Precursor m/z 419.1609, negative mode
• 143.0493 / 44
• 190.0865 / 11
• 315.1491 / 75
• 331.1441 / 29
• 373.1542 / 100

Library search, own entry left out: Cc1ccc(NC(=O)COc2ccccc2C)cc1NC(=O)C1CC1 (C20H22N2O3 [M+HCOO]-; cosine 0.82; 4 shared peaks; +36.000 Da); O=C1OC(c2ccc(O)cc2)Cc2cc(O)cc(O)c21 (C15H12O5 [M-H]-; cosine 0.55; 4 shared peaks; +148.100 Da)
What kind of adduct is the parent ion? [M+HCOO]-
Give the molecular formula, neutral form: C23H22N2O3
Which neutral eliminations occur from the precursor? CH2O2 (formic acid from the adduct) to 373.1542
Any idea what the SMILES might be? CC(=O)N1CCCc2ccc(NC(=O)COc3ccc4ccccc4c3)cc21
Instrument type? Orbitrap ID-X
Collision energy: NCE 30%
